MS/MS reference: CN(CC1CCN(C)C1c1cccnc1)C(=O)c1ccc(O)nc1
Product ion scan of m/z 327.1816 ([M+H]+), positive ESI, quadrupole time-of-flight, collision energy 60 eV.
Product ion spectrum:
80.051 <5> [C5H6N+] / 81.058 <2> [C5H7N+] / 94.030 <41> [C5H4NO+] / 96.082 <15> [C6H10N+] / 117.058 <11> [C8H7N+] / 118.065 <4> [C8H8N+] / 120.081 <11> [C8H10N+] / 122.025 <100> [C6H4NO2+] / 130.066 <8> [C9H8N+] / 132.081 <4> [C9H10N+] / 144.081 <5> [C10H10N+]
Ion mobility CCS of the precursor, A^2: 180.7
